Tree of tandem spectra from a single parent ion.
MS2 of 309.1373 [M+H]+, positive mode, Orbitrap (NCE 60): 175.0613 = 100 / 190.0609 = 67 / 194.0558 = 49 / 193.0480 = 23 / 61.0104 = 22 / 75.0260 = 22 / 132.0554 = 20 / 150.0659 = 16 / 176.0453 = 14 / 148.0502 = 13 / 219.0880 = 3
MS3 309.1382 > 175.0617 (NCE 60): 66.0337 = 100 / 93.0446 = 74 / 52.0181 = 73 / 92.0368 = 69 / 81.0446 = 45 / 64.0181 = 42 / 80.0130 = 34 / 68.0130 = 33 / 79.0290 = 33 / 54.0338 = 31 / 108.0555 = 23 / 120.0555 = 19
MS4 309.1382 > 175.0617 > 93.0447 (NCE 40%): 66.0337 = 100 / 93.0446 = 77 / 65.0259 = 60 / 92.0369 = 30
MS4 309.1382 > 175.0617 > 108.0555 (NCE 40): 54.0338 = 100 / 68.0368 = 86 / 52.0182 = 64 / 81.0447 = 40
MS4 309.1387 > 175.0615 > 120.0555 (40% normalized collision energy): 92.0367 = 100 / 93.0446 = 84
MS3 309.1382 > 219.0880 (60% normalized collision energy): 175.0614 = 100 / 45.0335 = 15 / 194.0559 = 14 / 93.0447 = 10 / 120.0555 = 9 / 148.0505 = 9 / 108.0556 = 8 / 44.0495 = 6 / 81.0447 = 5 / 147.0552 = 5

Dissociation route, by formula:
C14H21N4O2S+ -(C6H14OS)-> C8H7N4O+ -(C2HNO)-> C6H6N3+
C14H21N4O2S+ -(C4H10S)-> C10H11N4O2+
Question: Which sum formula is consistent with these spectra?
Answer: C14H20N4O2S
Question: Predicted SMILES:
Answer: COc1c(C(=O)NCCSC(C)C)cnc2c1cnn2C
